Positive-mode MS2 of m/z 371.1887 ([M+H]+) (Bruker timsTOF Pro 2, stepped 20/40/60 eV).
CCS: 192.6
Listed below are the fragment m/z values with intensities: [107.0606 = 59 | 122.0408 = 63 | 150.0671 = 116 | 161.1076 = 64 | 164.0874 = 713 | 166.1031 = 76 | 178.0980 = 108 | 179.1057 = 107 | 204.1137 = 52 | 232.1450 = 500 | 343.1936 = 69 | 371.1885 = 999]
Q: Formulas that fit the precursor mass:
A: C20H23FN4O2 (+2.5 ppm), C16H31FO6S (-3.0 ppm), C13H28F2N6S2 (+7.9 ppm); 65 CHNOPSFCl formulas within 10 ppm
Q: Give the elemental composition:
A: C20H23FN4O2
Q: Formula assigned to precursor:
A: C20H24FN4O2+
Q: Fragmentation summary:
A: 343.1936 C19H24FN4O+; 178.0980 C9H12N3O+; 166.1031 C10H13FN+; 164.0874 C10H11FN+; 161.1076 C10H13N2+
Q: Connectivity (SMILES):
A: n1(CC)cnc2c(c1=O)CCN(C1CCCN(c3cccc(F)c3)C1=O)C2
